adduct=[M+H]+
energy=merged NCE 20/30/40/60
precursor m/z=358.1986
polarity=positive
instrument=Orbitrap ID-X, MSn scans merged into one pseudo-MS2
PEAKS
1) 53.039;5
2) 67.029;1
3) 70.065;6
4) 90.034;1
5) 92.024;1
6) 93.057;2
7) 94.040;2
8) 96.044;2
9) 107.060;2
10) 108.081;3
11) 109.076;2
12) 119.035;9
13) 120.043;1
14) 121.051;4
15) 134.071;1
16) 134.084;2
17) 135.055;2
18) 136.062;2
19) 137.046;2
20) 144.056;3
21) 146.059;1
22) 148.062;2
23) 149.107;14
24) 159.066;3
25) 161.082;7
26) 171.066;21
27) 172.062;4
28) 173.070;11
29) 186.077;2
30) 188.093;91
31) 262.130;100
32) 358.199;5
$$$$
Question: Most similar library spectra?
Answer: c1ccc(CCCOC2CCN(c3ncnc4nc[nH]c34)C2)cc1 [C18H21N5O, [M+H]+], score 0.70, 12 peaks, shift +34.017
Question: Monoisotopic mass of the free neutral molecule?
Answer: 357.1913
Question: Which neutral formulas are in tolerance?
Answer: C17H23N7O2 (0.0 ppm), C17H31N3OS2 (+1.3 ppm), C14H32FN3O2S2 (-1.9 ppm), C15H33FNO3PS (+2.9 ppm), C22H28FNS (-3.7 ppm); 20 CHNOPSFCl formulas within 5 ppm
Question: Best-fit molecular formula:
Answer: C17H23N7O2
Question: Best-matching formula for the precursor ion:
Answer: C17H24N7O2+
Question: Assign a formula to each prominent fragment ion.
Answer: 262.130 C12H16N5O2+, 188.093 C9H10N5+, 171.066 C9H7N4+
Question: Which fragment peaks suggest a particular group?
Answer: 70.065 = pyrrolinium (proline/pyrrolidine immonium)
Question: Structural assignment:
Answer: c1(C)n[nH]c(C)c1C1CCCN1c1ncnc2c1ncn2C(CO)CO
